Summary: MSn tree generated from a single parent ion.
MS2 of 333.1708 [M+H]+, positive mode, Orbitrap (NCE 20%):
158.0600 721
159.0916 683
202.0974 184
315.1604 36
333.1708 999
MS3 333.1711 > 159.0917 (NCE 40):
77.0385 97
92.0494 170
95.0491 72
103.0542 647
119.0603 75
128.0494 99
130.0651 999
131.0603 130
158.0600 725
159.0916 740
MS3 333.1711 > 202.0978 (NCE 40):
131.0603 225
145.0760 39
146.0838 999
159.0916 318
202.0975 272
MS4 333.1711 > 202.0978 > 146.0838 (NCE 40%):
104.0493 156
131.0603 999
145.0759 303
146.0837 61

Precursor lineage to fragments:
C20H21N4O+ -(C10H10N2O)-> C10H11N2+
C20H21N4O+ -(C9H9N)-> C11H12N3O+ -(C2H2NO)-> C9H10N2+
formula: C20H20N4O
smiles: Cn1cc(C(=O)NCCc2nc3ccccc3n2C)c2ccccc21
name: 1-methyl-N-[2-(1-methyl-1H-benzimidazol-2-yl)ethyl]-1H-indole-3-carboxamide
